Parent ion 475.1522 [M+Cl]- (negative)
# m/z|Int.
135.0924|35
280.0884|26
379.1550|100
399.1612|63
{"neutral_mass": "440.1824", "candidate_formulas": "C24H23F3N4O (+0.9 ppm), C13H29ClN10O3S (-1.2 ppm), C24H31F3S2 (+2.0 ppm), C15H30Cl2N8O3 (+2.3 ppm), C22H28F3N2O2P (-2.8 ppm); 99 CHNOPSFCl formulas within 5 ppm", "formula": "C24H23F3N4O", "fragments": "399.1612 C24H20FN4O-, 379.1550 C24H19N4O-, 135.0924 C8H11N2-", "smiles": "CC(C)c1ccc(NC(=O)c2c(-c3cc(F)ccc3F)ccnc2N2CCC(F)C2)cn1", "name": "Nav1.1 activator 1", "instrument": "Orbitrap ID-X", "collision_energy": "NCE 60%"}
